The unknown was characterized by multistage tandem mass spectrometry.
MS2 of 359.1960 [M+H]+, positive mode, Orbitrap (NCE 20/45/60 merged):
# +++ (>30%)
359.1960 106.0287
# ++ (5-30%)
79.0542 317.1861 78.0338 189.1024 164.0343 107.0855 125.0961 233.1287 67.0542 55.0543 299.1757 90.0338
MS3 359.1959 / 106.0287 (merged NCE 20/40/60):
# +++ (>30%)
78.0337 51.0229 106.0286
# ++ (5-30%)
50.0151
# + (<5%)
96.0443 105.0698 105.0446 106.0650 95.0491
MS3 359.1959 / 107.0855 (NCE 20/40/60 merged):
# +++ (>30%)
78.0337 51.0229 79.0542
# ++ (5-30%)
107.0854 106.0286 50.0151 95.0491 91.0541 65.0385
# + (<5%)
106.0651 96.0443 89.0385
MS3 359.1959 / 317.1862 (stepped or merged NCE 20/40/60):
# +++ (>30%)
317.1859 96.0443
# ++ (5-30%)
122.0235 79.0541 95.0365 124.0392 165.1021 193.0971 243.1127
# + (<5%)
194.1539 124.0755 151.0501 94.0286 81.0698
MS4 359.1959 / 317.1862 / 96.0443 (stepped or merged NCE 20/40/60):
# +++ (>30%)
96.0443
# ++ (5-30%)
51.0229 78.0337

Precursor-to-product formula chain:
C20H27N2O4+, minus C14H23NO3 gives C6H4NO+
C20H27N2O4+, minus C12H16N2O4 gives C8H11+
C20H27N2O4+, minus C2H2O gives C18H25N2O3+, minus C13H19NO2 gives C5H6NO+
Question: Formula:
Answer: C20H26N2O4
Question: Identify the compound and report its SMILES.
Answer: COC(=O)c1ccnc(C(=O)N2CC(C)(C)OC3(CC4CCC3C4)C2)c1
